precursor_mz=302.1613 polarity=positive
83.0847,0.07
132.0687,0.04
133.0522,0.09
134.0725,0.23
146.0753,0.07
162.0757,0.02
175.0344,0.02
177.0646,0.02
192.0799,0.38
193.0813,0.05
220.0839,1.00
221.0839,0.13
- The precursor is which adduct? [M+H]+
- Which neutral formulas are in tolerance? C15H19N5O2 (+0.5 ppm), C10H19F4N5O (+4.8 ppm), C13H24N3O3P (-5.0 ppm), C12H25F2NO3S (+5.7 ppm), C13H18F3N5 (+8.6 ppm); 23 CHNOPSFCl formulas within 10 ppm
- Molecular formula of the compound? C15H19N5O2
- Putative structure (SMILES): O=C(COC1CCCCC1)Nc1cccc(-c2nnn[nH]2)c1
- Instrument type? Bruker timsTOF Pro 2
- Collision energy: 20 eV
- CCS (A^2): 259.6
